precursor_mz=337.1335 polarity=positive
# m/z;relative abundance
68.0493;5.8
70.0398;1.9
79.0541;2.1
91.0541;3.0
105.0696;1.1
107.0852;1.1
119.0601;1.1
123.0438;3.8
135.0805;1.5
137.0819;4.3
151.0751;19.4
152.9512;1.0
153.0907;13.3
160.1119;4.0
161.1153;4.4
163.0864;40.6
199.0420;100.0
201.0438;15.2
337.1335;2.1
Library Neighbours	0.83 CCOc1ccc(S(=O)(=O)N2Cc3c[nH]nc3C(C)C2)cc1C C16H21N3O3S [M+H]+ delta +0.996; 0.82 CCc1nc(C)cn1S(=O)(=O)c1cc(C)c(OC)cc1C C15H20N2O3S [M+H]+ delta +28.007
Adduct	[M+H]+
Formula	C15H20N4O3S
Fragments	201.0438 C6H9N4O2S+; 199.0420 C9H11O3S+; 137.0819 C6H9N4+; 68.0493 C4H6N+
Groups	sulfonamide, benzene ring, pyrrolidine
Smiles	CCOc1ccc(S(=O)(=O)N2CCC(n3nccn3)C2)cc1C
Instrument	Orbitrap ID-X
Collision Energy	NCE 30%
